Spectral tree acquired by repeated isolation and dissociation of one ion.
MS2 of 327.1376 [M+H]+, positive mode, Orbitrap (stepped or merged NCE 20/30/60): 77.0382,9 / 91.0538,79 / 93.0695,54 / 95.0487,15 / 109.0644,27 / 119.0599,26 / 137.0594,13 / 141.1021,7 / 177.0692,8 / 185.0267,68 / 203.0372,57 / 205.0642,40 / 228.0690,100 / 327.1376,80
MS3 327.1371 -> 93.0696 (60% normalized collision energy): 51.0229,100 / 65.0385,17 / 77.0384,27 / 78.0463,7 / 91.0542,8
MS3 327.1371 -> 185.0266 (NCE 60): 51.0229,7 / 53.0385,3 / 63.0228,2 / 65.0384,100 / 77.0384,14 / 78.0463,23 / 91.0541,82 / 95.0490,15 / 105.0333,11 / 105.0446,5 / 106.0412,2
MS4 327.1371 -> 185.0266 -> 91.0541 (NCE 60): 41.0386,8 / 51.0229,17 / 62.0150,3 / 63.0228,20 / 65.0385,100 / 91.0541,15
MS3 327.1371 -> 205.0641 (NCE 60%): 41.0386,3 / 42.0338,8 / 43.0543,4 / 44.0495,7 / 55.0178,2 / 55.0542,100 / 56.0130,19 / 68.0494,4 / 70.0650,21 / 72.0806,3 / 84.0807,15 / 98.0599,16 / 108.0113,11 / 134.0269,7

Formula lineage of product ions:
C15H23N2O4S+ -(C8H14N2O4S)-> C7H9+
C15H23N2O4S+ -(C7H14N2O)-> C8H9O3S+ -(CH2O3S)-> C7H7+
C15H23N2O4S+ -(C8H10O)-> C7H13N2O3S+
{"formula": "C15H22N2O4S", "smiles": "COc1ccc(C)cc1S(=O)(=O)N(C)CC(=O)N1CCCC1", "name": "2-Methoxy-5,N-dimethyl-N-(2-oxo-2-pyrrolidin-1-yl-ethyl)-benzenesulfonamide"}
